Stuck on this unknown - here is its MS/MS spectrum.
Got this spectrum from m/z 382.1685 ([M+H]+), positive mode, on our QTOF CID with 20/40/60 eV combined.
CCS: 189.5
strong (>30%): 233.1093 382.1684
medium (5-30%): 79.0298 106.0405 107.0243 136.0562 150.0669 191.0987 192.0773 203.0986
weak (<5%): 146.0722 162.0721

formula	C20H20FN5O2
groups	amide, benzene ring, morpholine, pyrazole, aryl fluoride
smiles	Cc1nn(-c2ccccc2F)c(C)c1C1COCCN1C(=O)c1cnccn1
